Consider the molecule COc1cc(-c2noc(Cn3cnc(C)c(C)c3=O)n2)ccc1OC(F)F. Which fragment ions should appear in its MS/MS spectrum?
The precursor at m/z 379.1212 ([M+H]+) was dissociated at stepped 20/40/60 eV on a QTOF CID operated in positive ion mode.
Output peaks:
379.122,100;322.101,3;227.063,14;177.066,4;165.066,36;163.051,8;137.071,25;123.053,3;111.068,4;110.060,4;110.017,3;109.076,10;107.061,5;98.061,15;95.030,2;70.066,2
